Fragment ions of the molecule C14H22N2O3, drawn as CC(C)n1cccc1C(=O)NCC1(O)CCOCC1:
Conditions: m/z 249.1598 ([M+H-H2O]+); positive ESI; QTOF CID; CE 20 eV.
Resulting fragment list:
m_z = [249.1604, 219.1488, 136.0761, 110.0967, 97.0650, 96.0810, 94.0291]
h = [346, 39, 999, 29, 68, 26, 55]
ion = ["C14H21N2O2+", "C13H19N2O+", "C8H10NO+", "C7H12N+", "C6H9O+", "C6H10N+", "C5H4NO+"]
